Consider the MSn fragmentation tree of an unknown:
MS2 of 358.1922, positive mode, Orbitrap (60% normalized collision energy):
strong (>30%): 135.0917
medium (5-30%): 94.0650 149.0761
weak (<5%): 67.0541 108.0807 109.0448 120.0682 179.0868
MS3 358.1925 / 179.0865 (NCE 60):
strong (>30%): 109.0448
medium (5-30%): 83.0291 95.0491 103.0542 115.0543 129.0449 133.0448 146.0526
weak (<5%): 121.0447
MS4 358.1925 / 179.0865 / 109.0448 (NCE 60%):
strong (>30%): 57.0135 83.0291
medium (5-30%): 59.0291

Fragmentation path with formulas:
C20H25FN3O2+, minus C9H13N3O gives C11H12FO+, minus C4H6O gives C7H6F+
{"adduct": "[M+H]+", "formula": "C20H24FN3O2", "smiles": "Cn1cc2c(n1)CCCC2NC(=O)C1(c2cccc(F)c2)CCOCC1"}
